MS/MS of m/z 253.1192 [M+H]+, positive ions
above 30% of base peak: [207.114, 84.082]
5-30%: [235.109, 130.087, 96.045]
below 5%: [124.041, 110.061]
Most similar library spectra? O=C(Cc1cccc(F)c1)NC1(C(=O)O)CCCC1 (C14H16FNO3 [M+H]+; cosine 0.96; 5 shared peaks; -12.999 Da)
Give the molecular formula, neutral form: C12H16N2O4
Best-matching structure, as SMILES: Cc1cc(CC(=O)N2CCCCC2C(=O)O)no1
Instrument: Bruker timsTOF Pro 2
Collision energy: 20/40/60 eV combined
